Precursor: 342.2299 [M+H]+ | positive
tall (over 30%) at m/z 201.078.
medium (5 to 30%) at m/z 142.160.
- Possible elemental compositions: C18H32ClN3O (-2.2 ppm), C19H27N5O (+3.1 ppm), C19H35NS2 (+4.5 ppm), C14H33FN3O3P (-5.1 ppm); 16 CHNOPSFCl formulas within 10 ppm
- Write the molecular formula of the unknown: C19H27N5O
- Annotate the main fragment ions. 201.078 C10H9N4O+, 142.160 C9H20N+
- Ring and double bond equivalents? 9
- 2D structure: Cc1cc(NC(=O)N(C)CCC2CCCCC2)n(-c2ccccn2)n1
- Identify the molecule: 1-(2-cyclohexylethyl)-1-methyl-3-[3-methyl-1-(pyridin-2-yl)-1H-pyrazol-5-yl]urea
- Which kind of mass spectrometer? Bruker timsTOF Pro 2
- Energy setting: 20 eV
- CCS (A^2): 189.4
